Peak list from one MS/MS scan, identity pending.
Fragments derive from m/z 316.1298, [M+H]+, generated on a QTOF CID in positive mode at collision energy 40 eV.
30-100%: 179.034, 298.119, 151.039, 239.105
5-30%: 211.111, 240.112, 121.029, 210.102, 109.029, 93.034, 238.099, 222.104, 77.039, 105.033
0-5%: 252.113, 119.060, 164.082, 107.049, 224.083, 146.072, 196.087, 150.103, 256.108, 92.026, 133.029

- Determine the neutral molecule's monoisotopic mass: 315.1219
- Best-matching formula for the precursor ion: C16H18N3O4+
- Major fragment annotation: 298.119 C16H16N3O3+, 240.112 C14H14N3O+, 179.034 C9H7O4+, 151.039 C8H7O3+, 121.029 C7H5O2+
- Give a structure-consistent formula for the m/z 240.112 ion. C14H14N3O+
- Neutral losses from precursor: H2O (water) to 298.119
- Which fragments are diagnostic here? 105.033 = benzoyl; 77.039 = phenyl
- MolecularFormula: C16H17N3O4
- From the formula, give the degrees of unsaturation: 10
- Can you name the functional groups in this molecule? carboxylic acid; amide; benzene ring; pyrazole
- Propose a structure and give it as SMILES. Cc1c(C2CC2)n[nH]c1NC(=O)c1cccc(OCC(=O)O)c1
